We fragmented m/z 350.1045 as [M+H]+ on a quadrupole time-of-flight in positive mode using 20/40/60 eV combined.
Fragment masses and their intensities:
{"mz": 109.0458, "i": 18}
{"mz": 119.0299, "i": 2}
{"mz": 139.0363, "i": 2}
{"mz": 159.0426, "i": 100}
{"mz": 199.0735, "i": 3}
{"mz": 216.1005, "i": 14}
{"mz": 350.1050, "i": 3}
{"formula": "C15H18F3NO3S", "name": "N-cyclopropyl-2-methanesulfonyl-N-{[4-(trifluoromethyl)phenyl]methyl}propanamide", "smiles": "C(=O)(C(C)S(C)(=O)=O)N(Cc1ccc(C(F)(F)F)cc1)C1CC1"}
